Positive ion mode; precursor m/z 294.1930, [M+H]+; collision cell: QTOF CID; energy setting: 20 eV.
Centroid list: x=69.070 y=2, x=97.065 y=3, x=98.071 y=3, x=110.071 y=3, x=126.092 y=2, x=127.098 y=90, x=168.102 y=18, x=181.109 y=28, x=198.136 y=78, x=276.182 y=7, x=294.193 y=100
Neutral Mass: 293.1852
Fragments: 276.182 C14H22N5O+; 198.136 C8H16N5O+; 181.109 C8H13N4O+; 168.102 C9H14NO2+; 127.098 C5H11N4+; 98.071 C4H8N3+; 97.065 C6H9O+
Formula: C14H23N5O2
Rdbe: 6
Smiles: CCn1cnnc1CNC(=O)CCNC(=O)C1CCCC1
